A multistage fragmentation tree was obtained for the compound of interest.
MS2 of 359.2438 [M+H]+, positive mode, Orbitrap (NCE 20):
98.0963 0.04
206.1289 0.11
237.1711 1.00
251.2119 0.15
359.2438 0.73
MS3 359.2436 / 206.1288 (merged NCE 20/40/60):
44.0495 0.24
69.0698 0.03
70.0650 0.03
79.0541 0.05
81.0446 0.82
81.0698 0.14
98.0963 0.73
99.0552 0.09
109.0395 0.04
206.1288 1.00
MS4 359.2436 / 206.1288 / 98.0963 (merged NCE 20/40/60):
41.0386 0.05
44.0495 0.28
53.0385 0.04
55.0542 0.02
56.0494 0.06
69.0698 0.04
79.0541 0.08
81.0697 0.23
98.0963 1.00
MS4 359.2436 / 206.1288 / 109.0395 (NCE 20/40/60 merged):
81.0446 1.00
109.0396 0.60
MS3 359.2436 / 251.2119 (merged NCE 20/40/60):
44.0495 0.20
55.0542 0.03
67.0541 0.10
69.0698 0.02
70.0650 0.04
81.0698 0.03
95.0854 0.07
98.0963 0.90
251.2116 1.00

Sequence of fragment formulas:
C20H31N4O2+, minus C9H15NO gives C11H16N3O+, minus C5H4N2O gives C6H12N+
C20H31N4O2+, minus C9H15NO gives C11H16N3O+, minus C6H11N gives C5H5N2O+
C20H31N4O2+, minus C5H4N2O gives C15H27N2O+
Molecular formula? C20H30N4O2
Deduced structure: CN(C(=O)C1CC2(CCC2)C1)C1CCCN(C(=O)Cc2ccn[nH]2)CC1
